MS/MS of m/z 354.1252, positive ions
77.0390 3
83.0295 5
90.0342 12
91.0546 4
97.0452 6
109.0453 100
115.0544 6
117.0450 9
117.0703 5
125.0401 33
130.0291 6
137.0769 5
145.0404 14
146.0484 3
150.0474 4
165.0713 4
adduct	[M+H]+
formula	C19H16FN3O3
fragments	125.0401 C7H6FO+; 117.0450 C7H5N2+; 109.0453 C7H6F+
diagnostic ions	109.0453 = fluorobenzyl; 91.0546 = benzyl/tropylium; 77.0390 = phenyl
smiles	O=C(NC1CCCOc2ccc(F)cc21)c1n[nH]c(=O)c2ccccc12
instrument	Bruker timsTOF Pro 2
collision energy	60 eV
ccs	181.2
